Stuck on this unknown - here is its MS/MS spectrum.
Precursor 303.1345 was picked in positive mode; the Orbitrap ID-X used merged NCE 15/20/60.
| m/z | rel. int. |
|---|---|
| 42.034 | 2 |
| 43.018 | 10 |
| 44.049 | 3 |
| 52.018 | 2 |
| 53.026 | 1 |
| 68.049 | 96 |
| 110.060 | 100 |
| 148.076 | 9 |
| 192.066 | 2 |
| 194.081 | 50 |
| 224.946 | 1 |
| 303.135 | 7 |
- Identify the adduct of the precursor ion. [M+H]+
- Which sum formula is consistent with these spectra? C16H18N2O4
- Tentative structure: Cc1noc(C)c1CN1CCOc2ccccc2C1C(=O)O
